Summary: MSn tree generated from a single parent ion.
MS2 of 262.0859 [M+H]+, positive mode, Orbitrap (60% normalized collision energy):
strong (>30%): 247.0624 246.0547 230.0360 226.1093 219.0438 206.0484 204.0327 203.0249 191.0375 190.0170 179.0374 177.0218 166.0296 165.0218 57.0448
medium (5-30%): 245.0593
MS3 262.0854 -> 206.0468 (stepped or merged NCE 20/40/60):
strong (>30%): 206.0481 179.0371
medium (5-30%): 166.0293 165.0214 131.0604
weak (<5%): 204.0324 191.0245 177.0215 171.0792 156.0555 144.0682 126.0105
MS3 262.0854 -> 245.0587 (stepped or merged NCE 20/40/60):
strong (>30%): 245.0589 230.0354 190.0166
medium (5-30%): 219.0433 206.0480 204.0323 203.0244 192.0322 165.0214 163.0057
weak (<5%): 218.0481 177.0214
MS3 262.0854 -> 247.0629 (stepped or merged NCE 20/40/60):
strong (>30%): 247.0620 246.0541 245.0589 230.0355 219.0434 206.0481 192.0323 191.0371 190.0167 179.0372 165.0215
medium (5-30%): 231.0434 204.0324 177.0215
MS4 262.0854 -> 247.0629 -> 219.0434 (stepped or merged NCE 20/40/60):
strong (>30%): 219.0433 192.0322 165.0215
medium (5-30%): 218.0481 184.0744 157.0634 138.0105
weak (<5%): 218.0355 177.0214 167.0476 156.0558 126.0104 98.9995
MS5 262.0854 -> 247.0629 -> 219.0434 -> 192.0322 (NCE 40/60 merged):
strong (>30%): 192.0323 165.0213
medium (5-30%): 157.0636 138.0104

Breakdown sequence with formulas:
C12H13ClN5+ -(H3N)-> C12H10ClN4+
C12H13ClN5+ -(CH3)-> C11H10ClN5+ -(CH2N)-> C10H8ClN4+ -(CHN)-> C9H7ClN3+
FORMULA	C12H12ClN5
SMILES	Cn1ncc(-c2nc3cc(Cl)ccc3n2C)c1N
NAME	4-(5-chloro-1-methyl-1H-1,3-benzodiazol-2-yl)-1-methyl-1H-pyrazol-5-amine
